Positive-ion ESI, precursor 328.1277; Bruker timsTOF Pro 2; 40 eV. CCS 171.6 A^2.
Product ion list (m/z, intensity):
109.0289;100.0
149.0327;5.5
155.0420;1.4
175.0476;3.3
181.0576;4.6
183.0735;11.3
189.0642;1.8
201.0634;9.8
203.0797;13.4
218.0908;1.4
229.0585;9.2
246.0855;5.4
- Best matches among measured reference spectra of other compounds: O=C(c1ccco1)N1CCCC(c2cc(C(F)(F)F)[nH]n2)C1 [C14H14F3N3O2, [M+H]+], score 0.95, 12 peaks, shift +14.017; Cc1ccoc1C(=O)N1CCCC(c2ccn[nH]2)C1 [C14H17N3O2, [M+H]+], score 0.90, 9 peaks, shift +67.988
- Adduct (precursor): [M+H]+
- Candidate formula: C15H16F3N3O2
- Composition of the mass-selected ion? C15H17F3N3O2+
- Fragment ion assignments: 203.0797 C9H10F3N2+; 201.0634 C9H8F3N2+; 109.0289 C6H5O2+
- Which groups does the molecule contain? amide, piperidine, furan, pyrazole, trifluoromethyl
- Structure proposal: Cc1ccc(C(=O)N2CCCC(c3cc(C(F)(F)F)[nH]n3)C2)o1
